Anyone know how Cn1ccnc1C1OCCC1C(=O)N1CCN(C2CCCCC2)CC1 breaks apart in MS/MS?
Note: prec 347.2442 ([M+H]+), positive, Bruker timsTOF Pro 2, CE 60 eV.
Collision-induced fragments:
83.061[26] (C4H7N2+), 85.076[19] (C4H9N2+), 96.068[14] (C5H8N2+),
97.029[43] (C5H5O2+), 109.040[53] (C5H5N2O+), 111.056[100] (C5H7N2O+),
113.072[58] (C5H9N2O+), 119.061[15] (C7H7N2+), 120.069[27] (C7H8N2+),
121.076[30] (C7H9N2+), 133.077[82] (C8H9N2+), 135.093[24] (C8H11N2+),
149.072[21] (C8H9N2O+), 151.088[19] (C8H11N2O+), 161.072[27] (C9H9N2O+),
179.082[79] (C9H11N2O2+)
Ion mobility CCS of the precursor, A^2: 187.9
